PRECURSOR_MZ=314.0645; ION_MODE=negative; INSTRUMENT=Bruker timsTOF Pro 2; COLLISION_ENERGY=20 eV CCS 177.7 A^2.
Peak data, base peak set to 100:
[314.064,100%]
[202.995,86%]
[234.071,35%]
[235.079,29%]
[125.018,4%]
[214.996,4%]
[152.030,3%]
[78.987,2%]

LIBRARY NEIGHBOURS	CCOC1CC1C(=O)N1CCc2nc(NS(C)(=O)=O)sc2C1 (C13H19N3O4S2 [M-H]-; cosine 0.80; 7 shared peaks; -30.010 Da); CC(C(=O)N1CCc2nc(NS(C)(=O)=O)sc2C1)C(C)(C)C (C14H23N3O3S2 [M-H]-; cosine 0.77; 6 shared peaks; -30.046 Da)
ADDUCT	[M-H]-
NEUTRAL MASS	315.0711
CANDIDATE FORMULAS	C10H11F2N7OS (+1.2 ppm), C12H17N3O3S2 (+2.0 ppm), C10H19FNO5PS (+3.9 ppm); 58 CHNOPSFCl formulas within 10 ppm
FORMULA	C12H17N3O3S2
RDBE	6
SMILES	CS(=O)(=O)Nc1nc2c(s1)CN(C(=O)CC1CC1)CC2
